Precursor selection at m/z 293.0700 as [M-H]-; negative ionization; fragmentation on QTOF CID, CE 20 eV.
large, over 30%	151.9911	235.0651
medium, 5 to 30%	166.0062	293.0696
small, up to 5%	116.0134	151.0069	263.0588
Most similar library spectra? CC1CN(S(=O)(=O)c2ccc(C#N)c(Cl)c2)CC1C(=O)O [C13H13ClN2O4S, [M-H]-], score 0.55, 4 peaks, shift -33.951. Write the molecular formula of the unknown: C14H15ClN2O3. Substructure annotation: amide; nitrile; benzene ring; aryl chloride. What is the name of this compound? 2-(3-chloro-4-cyanophenoxy)-N-[(oxolan-2-yl)methyl]acetamide. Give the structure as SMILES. C1COC(CNC(=O)COc2ccc(C#N)c(Cl)c2)C1.
